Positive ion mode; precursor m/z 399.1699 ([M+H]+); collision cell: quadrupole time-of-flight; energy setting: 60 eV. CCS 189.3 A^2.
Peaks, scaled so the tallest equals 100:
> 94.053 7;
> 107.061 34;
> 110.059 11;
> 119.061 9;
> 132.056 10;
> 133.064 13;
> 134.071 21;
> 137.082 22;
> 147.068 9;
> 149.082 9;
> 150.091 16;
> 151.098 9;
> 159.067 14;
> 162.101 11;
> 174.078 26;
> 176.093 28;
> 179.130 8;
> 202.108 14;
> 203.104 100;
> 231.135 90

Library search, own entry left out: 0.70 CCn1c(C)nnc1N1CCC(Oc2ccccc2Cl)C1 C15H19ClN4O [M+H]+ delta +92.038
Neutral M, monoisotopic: 398.1622
Possible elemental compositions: C20H23ClN6O (+1.1 ppm), C12H27ClF4N6S (-4.1 ppm), C10H26ClF3N8OS (+8.9 ppm); 121 CHNOPSFCl formulas within 10 ppm
Chemical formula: C20H23ClN6O
Best-matching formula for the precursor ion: C20H24ClN6O+
Peak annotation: 231.135 C11H15N6+, 203.104 C9H11N6+, 176.093 C8H10N5+, 174.078 C8H8N5+, 107.061 C6H7N2+
Which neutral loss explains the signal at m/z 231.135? C9H9ClO
What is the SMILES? CCn1c(CCc2cncnc2)nnc1N1CCC(Oc2ccccc2Cl)C1
